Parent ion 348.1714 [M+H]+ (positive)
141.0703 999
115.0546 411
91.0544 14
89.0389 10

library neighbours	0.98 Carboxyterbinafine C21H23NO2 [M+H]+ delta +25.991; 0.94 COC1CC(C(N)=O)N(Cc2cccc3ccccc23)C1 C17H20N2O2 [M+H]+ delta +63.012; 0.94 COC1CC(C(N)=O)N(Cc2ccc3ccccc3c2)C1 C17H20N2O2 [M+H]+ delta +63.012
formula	C21H21N3O2
fragments	141.0703 C11H9+
smiles	CN(Cc1ccc2ccccc2c1)C(=O)c1ccc(CNC(N)=O)cc1
instrument	Bruker timsTOF Pro 2
collision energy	60 eV
ccs	189.4
